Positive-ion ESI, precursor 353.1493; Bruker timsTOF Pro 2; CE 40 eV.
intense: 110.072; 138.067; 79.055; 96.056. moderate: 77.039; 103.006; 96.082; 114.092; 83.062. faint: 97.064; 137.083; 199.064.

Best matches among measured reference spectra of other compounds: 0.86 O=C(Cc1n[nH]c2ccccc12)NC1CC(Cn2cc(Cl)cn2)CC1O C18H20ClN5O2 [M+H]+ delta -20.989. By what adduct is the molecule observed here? [M+H]+. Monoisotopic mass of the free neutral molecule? 352.1415. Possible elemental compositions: C15H21ClN6O2 (+1.6 ppm), C10H22Cl2N10 (+4.1 ppm), C17H30Cl2OS (+7.3 ppm), C11H25N6O3PS (-7.4 ppm); 76 CHNOPSFCl formulas within 10 ppm. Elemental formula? C15H21ClN6O2. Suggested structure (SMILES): O=C(CCc1cnn(C)n1)NC1CC(Cn2cc(Cl)cn2)CC1O.
